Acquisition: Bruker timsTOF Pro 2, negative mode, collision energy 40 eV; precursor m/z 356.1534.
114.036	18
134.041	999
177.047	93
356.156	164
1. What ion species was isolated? [M-H]-
2. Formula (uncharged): C18H20FN5O2
3. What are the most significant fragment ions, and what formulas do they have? 177.047 C9H6FN2O-, 134.041 C8H5FN-
4. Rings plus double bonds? 11
5. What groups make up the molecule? amide, alcohol, benzene ring, indole, aryl fluoride
6. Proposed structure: Cn1cnnc1C1CC(O)C(CNC(=O)c2cc3c(F)cccc3[nH]2)C1
